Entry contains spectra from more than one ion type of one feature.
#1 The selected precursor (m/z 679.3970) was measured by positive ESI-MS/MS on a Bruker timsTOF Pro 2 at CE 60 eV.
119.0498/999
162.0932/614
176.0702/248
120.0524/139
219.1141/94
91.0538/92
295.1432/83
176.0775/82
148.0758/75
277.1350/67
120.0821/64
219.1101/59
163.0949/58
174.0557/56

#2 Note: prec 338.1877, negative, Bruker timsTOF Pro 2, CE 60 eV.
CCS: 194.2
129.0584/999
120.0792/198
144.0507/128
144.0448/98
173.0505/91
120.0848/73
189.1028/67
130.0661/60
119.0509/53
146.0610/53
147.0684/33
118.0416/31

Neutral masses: 339.1949 from 679.3970 as [2M+H]+; 339.1950 from 338.1877 as [M-H]-.
Question: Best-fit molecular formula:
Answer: C20H25N3O2
Question: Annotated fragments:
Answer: from the [2M+H]+ precursor, 219.1141 C12H15N2O2+, 176.0702 C10H10NO2+, 162.0932 C10H12NO+, 119.0498 C8H7O+, 91.0538 C7H7+
Question: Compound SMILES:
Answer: CCc1ccccc1NC(=O)CNC(=O)c1ccc(CN(C)C)cc1
Question: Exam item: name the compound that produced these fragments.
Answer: 2-({4-[(dimethylamino)methyl]phenyl}formamido)-N-(2-ethylphenyl)acetamide
